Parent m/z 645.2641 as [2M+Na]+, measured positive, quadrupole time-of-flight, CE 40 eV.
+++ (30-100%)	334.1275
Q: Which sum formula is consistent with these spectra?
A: C15H21NO6
